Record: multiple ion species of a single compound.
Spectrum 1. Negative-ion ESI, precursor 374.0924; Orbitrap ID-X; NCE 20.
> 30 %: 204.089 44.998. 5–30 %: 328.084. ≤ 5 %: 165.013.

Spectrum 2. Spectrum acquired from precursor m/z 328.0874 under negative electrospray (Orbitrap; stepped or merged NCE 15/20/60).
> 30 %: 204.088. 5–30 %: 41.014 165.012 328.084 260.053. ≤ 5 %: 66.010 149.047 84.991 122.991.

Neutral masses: 329.0942 from 374.0924 as [M+HCOO]-, 329.0947 from 328.0874 as [M-H]-.
Determine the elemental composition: C15H15N5O2S
Which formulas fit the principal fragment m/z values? from the [M-H]- precursor, 149.047 C6H5N4O-
So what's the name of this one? 1-[3-({5-methyl-[1,2,4]triazolo[1,5-a]pyrimidin-7-yl}oxy)azetidin-1-yl]-2-(thiophen-3-yl)ethan-1-one
Structural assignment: Cc1cc(OC2CN(C(=O)Cc3ccsc3)C2)n2ncnc2n1
